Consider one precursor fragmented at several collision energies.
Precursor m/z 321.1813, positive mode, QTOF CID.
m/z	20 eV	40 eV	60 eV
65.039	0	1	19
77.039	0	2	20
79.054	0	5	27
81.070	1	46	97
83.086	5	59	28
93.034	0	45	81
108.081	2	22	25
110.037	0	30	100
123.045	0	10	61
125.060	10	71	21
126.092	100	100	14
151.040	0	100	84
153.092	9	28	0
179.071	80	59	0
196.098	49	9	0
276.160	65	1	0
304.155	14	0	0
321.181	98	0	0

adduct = [M+H]+
formula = C17H24N2O4
smiles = CCOc1ccc(C(=O)NC2CCC(C(N)=O)CC2)cc1OC
